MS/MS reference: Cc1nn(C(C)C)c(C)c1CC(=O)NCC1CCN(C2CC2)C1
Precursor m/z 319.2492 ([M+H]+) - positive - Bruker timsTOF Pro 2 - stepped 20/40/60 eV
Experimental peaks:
68.0495[3]
109.0766[74]
124.1125[8]
137.0715[4]
151.1235[30]
179.1186[4]
277.2025[6]
319.2500[100]
